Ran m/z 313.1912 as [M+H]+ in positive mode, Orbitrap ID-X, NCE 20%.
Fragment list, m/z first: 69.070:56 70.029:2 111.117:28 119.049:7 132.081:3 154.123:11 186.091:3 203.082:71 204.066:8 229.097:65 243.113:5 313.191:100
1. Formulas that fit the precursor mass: C19H24N2O2 (+0.5 ppm), C12H24N8S (-1.7 ppm), C16H28ClF3 (+2.4 ppm), C14H27F3N2S (-2.5 ppm), C14H25ClN6 (+3.2 ppm); 13 CHNOPSFCl formulas within 5 ppm
2. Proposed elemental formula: C19H24N2O2
3. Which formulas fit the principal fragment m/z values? 229.097 C13H13N2O2+, 203.082 C11H11N2O2+, 154.123 C9H16NO+, 111.117 C8H15+, 69.070 C5H9+
4. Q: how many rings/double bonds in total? 9
5. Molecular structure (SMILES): C1(C)CC(C)N(C(=O)c2cc(-c3ccc(C)cc3)on2)C(C)C1
